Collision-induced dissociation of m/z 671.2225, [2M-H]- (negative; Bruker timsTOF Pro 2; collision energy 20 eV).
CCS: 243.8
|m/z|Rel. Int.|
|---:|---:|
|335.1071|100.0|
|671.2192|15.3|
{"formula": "C16H20N2O4S", "fragments": "335.1071 C16H19N2O4S-"}
